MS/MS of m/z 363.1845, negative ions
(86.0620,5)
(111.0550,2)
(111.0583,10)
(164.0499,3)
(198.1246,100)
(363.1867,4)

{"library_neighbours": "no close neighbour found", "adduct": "[M-H]-", "formula": "C18H25FN4O3", "fragments": "198.1246 C9H16N3O2-; 86.0620 C4H8NO-", "groups": "urea, benzene ring, piperazine, morpholine, aryl fluoride", "name": "N-[(3-fluoro-4-methylphenyl)methyl]-4-(morpholine-4-carbonyl)piperazine-1-carboxamide", "smiles": "C1CN(C(=O)NCc2ccc(C)c(F)c2)CCN1C(=O)N1CCOCC1", "instrument": "Bruker timsTOF Pro 2", "collision_energy": "stepped 20/40 eV", "ccs": "197.8"}
